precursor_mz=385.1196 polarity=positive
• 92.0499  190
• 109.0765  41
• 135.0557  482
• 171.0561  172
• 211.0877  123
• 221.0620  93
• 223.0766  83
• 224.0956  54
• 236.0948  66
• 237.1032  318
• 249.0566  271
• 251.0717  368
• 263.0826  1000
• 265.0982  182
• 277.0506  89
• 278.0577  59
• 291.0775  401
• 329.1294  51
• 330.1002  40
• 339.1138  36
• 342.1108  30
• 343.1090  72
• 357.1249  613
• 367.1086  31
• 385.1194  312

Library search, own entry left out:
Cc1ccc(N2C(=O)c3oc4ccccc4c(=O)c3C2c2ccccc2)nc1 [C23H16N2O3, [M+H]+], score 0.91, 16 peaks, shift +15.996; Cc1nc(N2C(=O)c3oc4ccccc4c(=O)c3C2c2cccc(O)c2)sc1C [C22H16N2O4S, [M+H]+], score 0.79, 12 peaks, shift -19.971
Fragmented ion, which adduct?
[M+H]+
Which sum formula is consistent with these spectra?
C23H16N2O4
Formula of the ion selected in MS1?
C23H17N2O4+
Fragmentation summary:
357.1249 C22H17N2O3+; 263.0826 C16H11N2O2+; 135.0557 C7H7N2O+
Which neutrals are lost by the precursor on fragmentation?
CO (carbon monoxide) to 357.1249
Which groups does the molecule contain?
lactam, phenol, benzene ring, pyridine
Translate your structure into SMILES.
Cc1ccc(N2C(=O)c3oc4ccccc4c(=O)c3C2c2cccc(O)c2)nc1
What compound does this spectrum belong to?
1-(3-hydroxyphenyl)-2-(5-methylpyridin-2-yl)-1H,2H,3H,9H-chromeno[2,3-c]pyrrole-3,9-dione
Instrument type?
Bruker timsTOF Pro 2
CE:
40 eV
